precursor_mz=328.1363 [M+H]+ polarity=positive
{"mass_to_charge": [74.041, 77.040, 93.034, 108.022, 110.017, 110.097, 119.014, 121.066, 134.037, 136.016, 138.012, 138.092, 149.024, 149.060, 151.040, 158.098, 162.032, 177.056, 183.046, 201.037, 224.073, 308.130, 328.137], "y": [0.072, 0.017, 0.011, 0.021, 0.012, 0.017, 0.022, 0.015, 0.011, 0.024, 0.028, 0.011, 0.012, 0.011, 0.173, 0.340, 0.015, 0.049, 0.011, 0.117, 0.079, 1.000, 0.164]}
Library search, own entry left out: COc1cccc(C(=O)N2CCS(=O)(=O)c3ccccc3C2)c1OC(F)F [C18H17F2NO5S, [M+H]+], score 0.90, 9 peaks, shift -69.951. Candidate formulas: C11H23ClFN5OS (-1.7 ppm), C16H19F2NO4 (+2.5 ppm), C14H19ClFN5O (+8.6 ppm); 46 CHNOPSFCl formulas within 10 ppm. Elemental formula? C16H19F2NO4. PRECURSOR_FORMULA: C16H20F2NO4+. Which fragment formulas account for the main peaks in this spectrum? 308.130 C16H19FNO4+; 201.037 C9H7F2O3+. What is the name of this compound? 8-[2-(difluoromethoxy)-3-methoxybenzoyl]-5-oxa-8-azaspiro[3.5]nonane. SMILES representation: COc1cccc(C(=O)N2CCOC3(CCC3)C2)c1OC(F)F. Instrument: Bruker timsTOF Pro 2. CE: 20/40/60 eV combined. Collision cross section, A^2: 167.5.
